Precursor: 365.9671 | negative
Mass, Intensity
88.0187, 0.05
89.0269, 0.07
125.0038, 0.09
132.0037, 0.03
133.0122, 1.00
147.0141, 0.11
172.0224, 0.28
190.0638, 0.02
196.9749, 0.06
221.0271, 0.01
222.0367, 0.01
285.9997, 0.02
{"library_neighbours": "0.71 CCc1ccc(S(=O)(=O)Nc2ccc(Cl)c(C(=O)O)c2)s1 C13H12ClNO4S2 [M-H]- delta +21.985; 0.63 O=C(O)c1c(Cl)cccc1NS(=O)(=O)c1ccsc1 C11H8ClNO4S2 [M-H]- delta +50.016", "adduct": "[M-H]-", "formula": "C15H10ClNO4S2", "groups": "carboxylic acid, aniline nitrogen, sulfonamide, benzene ring, thiophene, aryl chloride", "smiles": "O=C(O)c1ccc(NS(=O)(=O)c2csc3ccccc23)cc1Cl", "name": "4-(1-benzothiophene-3-sulfonamido)-2-chlorobenzoic acid", "instrument": "Bruker timsTOF Pro 2", "collision_energy": "60 eV", "ccs": "176.6"}
